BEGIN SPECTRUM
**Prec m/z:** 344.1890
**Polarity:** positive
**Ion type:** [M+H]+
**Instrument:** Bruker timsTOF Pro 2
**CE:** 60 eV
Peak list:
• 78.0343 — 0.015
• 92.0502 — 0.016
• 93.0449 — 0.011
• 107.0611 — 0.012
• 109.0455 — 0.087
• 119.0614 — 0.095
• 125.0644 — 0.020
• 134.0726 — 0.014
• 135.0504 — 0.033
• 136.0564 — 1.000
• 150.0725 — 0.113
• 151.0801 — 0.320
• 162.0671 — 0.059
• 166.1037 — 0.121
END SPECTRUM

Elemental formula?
C18H22FN5O
Major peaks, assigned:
166.1037 C10H13FN+, 151.0801 C9H10FN+, 136.0564 C8H7FN+
Structurally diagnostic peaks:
109.0455 = fluorobenzyl
What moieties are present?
aniline nitrogen; urea; benzene ring; aryl fluoride
Identify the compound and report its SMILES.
C(=O)(NC(C)c1cc(F)ccc1N(C)C)N1CCc2nccnc2C1
